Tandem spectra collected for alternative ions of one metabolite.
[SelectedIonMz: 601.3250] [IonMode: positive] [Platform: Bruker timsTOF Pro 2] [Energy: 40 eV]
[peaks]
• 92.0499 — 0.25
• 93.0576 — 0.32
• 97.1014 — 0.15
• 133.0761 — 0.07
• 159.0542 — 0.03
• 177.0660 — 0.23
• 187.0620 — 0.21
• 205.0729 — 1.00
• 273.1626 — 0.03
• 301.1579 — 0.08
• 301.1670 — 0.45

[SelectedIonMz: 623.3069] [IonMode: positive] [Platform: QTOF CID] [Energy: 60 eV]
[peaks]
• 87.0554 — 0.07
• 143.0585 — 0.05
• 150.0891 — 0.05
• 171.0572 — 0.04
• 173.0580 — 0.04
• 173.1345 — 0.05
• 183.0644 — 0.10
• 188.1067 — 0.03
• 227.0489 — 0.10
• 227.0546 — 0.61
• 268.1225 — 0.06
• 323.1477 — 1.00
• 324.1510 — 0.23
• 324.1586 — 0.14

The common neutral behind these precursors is 300.1589 from 601.3250 as [2M+H]+; 300.1588 from 623.3069 as [2M+Na]+.
{"formula": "C16H20N4O2", "fragments": "from the [2M+H]+ precursor, 301.1670 C16H21N4O2+, 205.0729 C9H9N4O2+, 177.0660 C9H9N2O2+, 93.0576 C6H7N+, 92.0499 C6H6N+", "smiles": "c1cncc(Cn2cc(C(=O)OCC3CCCCC3)nn2)c1"}
